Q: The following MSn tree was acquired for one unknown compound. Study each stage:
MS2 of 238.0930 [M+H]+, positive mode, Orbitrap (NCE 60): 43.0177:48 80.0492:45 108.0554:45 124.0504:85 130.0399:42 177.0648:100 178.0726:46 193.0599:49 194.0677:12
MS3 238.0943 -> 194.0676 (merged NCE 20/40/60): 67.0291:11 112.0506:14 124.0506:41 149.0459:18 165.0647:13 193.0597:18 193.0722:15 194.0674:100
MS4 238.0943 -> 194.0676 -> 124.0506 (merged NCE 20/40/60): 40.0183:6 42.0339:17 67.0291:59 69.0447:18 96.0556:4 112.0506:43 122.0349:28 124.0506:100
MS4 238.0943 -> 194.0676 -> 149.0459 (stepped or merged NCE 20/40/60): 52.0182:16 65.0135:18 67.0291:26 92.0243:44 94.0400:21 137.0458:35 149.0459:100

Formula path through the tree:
C9H12N5O3+ -(C2H4O)-> C7H8N5O2+ -(CH3NO)-> C6H5N4O+
formula	C9H11N5O3
class	Pteridines and derivatives / Pterins and derivatives
smiles	c12nc(C(O)C(C)O)cnc1[nH]c(N)nc2=O
